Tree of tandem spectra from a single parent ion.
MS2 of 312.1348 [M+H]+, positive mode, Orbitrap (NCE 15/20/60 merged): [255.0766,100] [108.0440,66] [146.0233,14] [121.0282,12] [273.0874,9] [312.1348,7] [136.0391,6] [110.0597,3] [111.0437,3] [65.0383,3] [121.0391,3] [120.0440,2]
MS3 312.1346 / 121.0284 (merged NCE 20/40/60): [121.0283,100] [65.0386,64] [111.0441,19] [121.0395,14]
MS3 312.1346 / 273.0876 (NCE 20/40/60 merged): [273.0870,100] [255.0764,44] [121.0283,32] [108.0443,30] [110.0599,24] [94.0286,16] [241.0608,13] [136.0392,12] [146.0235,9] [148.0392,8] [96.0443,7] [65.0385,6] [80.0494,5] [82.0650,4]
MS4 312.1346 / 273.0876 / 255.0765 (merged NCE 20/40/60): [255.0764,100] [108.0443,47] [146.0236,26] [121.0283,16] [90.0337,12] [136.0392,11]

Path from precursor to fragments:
C17H18N3O3+, minus C10H13N3O gives C7H5O2+
C17H18N3O3+, minus H7O2 gives C17H11N3O+
1. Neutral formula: C17H17N3O3
2. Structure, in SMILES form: Cn1c(C(=O)Nc2ccc(C(=O)NC3CC3)cc2)cccc1=O
